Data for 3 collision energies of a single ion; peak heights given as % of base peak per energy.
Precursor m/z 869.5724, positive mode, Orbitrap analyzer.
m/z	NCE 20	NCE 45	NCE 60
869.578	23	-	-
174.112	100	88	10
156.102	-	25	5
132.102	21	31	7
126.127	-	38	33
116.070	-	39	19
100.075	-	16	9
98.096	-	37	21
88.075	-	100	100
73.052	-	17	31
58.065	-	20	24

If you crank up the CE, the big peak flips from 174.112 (C8H16NO3+) to 88.075 (C4H10NO+).
Question: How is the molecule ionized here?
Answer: [M+H]+
Question: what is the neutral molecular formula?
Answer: C46H80N2O13
Question: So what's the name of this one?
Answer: Tilmicosin
Question: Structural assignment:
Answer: CCC1OC(=O)CC(O)C(C)C(OC2OC(C)C(O)C(N(C)C)C2O)C(CCN2CC(C)CC(C)C2)CC(C)C(=O)C=CC(C)=CC1COC1OC(C)C(O)C(OC)C1OC
